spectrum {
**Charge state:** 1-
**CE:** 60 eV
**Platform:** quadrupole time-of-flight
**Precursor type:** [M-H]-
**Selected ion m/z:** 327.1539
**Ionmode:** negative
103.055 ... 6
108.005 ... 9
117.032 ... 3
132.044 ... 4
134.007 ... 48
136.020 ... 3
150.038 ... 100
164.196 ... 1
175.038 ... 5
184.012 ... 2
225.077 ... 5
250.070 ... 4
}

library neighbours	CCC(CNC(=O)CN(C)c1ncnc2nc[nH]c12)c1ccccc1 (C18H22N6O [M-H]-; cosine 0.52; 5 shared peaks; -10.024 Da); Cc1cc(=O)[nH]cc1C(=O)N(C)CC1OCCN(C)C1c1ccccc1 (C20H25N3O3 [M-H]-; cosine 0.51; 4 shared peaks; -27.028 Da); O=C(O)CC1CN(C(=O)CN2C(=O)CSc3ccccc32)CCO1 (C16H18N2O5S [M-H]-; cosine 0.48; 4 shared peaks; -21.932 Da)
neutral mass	328.1609
candidate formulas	C19H24N2OS (+0.7 ppm), C18H26ClFO2 (+2.0 ppm), C16H22F6 (-4.2 ppm), C10H25ClN6O4 (-4.3 ppm); 43 CHNOPSFCl formulas within 10 ppm
formula	C19H24N2OS
smiles	CCSc1ccc(C(C)NC(=O)C(CN)c2ccccc2)cc1
